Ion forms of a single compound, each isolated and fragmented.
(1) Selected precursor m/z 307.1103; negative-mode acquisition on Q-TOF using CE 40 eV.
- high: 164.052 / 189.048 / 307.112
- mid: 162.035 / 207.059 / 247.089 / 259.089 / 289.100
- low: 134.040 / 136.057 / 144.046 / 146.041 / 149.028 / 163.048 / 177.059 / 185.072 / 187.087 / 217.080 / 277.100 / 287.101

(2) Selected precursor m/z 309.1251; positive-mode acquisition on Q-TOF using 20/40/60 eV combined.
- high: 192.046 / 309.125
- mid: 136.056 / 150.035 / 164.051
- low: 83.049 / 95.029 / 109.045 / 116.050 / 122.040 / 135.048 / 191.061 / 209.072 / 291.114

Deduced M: 308.1176 from 307.1103 as [M-H]-; 308.1178 from 309.1251 as [M+H]+.
1. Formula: C15H17FN2O4
2. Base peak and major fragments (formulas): from the [M-H]- precursor, 289.100 C15H14FN2O3-, 247.089 C13H12FN2O2-, 207.059 C10H8FN2O2-, 189.048 C10H6FN2O-, 164.052 C9H7FNO-
3. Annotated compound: 7-fluoro-N-[3-(hydroxymethyl)oxolan-3-yl]-2-oxo-1,2,3,4-tetrahydroquinoline-6-carboxamide
4. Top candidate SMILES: O=C1CCc2cc(C(=O)NC3(CO)CCOC3)c(F)cc2N1
